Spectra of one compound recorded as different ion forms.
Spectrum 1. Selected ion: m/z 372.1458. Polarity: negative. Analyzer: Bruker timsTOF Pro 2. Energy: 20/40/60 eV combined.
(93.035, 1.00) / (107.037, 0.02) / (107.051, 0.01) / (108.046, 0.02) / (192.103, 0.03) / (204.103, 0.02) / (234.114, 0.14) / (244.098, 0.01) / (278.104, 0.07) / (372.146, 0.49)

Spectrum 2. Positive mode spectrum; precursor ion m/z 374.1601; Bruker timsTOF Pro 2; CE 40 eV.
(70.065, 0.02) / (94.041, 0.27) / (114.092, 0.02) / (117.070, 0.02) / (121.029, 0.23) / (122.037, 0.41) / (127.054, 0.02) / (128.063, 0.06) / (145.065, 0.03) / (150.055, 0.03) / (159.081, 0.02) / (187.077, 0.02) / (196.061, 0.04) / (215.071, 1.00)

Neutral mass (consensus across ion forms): 373.1531 from 372.1458 as [M-H]-, 373.1528 from 374.1601 as [M+H]+
- Formula: C20H23NO6
- Fragment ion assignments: from the [M-H]- precursor, 278.104 C14H16NO5-, 234.114 C13H16NO3-, 192.103 C11H14NO2-, 93.035 C6H5O-
- Propose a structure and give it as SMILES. Cc1oc(C(=O)N(CC(=O)O)C2CCOCC2)cc1COc1ccccc1
